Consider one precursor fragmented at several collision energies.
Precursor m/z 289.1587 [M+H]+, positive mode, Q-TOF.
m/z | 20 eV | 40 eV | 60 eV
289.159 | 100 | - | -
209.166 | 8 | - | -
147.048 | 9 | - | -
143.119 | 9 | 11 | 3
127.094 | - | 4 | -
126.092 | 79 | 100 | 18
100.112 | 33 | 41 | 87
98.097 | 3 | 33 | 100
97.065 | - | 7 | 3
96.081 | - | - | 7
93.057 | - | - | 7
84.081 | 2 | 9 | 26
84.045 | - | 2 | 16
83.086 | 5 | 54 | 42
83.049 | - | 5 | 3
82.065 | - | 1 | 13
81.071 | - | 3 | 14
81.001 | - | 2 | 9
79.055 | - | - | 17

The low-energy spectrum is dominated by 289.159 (C13H25N2O3S+), the high-energy spectrum by 98.097 (C6H12N+).
- Interpreted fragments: 143.119 C7H15N2O+, 126.092 C7H12NO+, 100.112 C6H14N+, 98.097 C6H12N+, 84.081 C5H10N+, 84.045 C4H6NO+, 83.086 C6H11+, 82.065 C5H8N+
- Molecular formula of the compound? C13H24N2O3S
- What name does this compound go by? 3-ethyl-N-{[1-(methanesulfonylmethyl)cyclopropyl]methyl}pyrrolidine-1-carboxamide
- Which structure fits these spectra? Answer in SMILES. CCC1CCN(C(=O)NCC2(CS(C)(=O)=O)CC2)C1
